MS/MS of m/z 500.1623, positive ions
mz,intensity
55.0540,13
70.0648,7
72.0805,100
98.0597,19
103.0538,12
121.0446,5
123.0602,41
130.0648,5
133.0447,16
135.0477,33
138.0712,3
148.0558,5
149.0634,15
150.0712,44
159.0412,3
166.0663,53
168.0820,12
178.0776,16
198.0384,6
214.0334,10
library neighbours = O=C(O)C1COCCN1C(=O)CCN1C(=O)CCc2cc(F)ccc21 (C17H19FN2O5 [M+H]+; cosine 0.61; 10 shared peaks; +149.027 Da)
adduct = [M+H]+
neutral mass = 499.1553
formula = C23H25F4N3O3S
fragments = 214.0334 C9H9FNO2S+; 150.0712 C9H9FN+; 133.0447 C9H6F+; 123.0602 C8H8F+; 103.0538 C8H7+; 98.0597 C5H8NO+; 72.0805 C4H10N+; 55.0540 C4H7+
diagnostic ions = 70.0648 = pyrrolinium (proline/pyrrolidine immonium)
class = Amino acids, peptides, and analogues
name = PFI-2
smiles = O=C(C(Cc1cccc(C(F)(F)F)c1)NS(=O)(=O)c1cc(F)c2c(c1)CCNC2)N1CCCC1
instrument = Orbitrap ID-X
collision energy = NCE 60
